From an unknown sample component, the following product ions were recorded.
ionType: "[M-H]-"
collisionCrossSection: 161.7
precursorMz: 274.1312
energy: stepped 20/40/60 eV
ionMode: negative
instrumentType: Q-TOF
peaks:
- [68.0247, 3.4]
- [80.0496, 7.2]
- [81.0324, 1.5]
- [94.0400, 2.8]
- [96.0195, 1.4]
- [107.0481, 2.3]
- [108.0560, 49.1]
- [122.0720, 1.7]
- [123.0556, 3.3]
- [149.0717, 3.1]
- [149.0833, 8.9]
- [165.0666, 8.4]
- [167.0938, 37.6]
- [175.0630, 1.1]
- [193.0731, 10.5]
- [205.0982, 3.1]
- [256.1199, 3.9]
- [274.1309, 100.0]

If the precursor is [M-H]-, then M = 274.1312 + 1.0073 = 275.1385 Da.
Taking C13H17N5O2 from the 12 candidates at 10 ppm (+0.9 ppm error, RDBE 8).
Taking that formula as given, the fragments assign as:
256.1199 C13H14N5O-, loss of water (H2O)
193.0731 C8H9N4O2-, loss of C5H7N
167.0938 C7H11N4O-, loss of C6H5NO
165.0666 C8H9N2O2-, loss of C5H7N3
149.0833 C7H9N4-, loss of C6H7NO2
108.0560 C5H6N3-, loss of C8H10N2O2
80.0496 C5H6N-, loss of C8H10N4O2
Each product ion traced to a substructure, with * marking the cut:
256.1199 *C(CCC(*)c1ncn[nH]1)CNC(=O)c1[nH]ccc1C
193.0731 *C(=O)NCC1CCC(c2ncn[nH]2)O1
167.0938 *NCC1CCC(c2ncn[nH]2)O1
165.0666 *OC(*)CNC(=O)c1[nH]ccc1C
Here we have 3-methyl-N-{[(2R,5S)-5-(1H-1,2,4-triazol-5-yl)oxolan-2-yl]methyl}-1H-pyrrole-2-carboxamide, C13H17N5O2, whose SMILES is Cc1cc[nH]c1C(=O)NCC1CCC(c2ncn[nH]2)O1.
